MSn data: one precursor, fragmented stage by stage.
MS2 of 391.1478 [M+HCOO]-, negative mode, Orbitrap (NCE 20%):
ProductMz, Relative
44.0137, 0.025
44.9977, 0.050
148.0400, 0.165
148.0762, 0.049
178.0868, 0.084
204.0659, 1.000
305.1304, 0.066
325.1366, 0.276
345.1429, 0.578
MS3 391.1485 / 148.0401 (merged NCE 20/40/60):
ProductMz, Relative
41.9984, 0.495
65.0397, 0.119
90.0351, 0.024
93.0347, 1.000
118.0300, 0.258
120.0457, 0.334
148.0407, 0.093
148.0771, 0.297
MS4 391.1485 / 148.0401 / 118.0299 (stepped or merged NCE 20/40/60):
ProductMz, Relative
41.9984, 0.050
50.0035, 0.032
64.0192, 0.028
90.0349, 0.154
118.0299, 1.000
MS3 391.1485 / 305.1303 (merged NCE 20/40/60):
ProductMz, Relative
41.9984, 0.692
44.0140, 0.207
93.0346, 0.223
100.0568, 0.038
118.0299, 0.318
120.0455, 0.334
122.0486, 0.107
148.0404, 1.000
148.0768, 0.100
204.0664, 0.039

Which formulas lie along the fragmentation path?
C17H22F3N2O5-, minus C9H16F3NO3 gives C8H6NO2-, minus CH2O gives C7H4NO-
C17H22F3N2O5-, minus CH4F2O2 gives C16H18FN2O3-
Question: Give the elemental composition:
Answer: C16H21F3N2O3
Question: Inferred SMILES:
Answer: CC(C)C(NC(=O)NC1c2ccccc2OCC1CO)C(F)(F)F
